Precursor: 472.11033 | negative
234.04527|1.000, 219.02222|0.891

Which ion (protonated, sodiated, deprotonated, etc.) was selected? [M+Cl]-
Anyone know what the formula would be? C23H23N3O4S
Output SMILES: CCOc1ccccc1NC(=O)Cc1csc2nc(-c3ccc(OC)c(OC)c3)cn12
Best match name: 2-[6-(3,4-DIMETHOXYPHENYL)IMIDAZO[2,1-B][1,3]THIAZOL-3-YL]-N-(2-ETHOXYPHENYL)ACETAMIDE
Instrument: Orbitrap ID-X
Energy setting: NCE 60
